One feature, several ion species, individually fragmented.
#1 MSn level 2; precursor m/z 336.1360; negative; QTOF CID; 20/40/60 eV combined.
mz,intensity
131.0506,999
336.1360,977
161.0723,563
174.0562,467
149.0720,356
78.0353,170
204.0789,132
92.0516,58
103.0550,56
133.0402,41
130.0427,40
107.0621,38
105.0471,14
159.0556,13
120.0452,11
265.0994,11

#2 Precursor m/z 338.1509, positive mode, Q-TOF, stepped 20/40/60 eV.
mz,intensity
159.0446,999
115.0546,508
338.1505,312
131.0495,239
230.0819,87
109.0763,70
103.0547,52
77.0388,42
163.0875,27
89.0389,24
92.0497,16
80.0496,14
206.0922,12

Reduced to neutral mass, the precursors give 337.1433 from 336.1360 as [M-H]-, 337.1436 from 338.1509 as [M+H]+.
Question: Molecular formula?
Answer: C19H19N3O3
Question: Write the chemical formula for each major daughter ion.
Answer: from the [M+H]+ precursor, 230.0819 C13H12NO3+, 159.0446 C10H7O2+, 131.0495 C9H7O+, 115.0546 C9H7+, 109.0763 C6H9N2+
Question: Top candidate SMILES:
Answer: O=C(CCNC(=O)C1=Cc2ccccc2OC1)NCc1ccncc1
Question: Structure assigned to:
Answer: 3-[(2H-chromen-3-yl)formamido]-N-[(pyridin-4-yl)methyl]propanamide
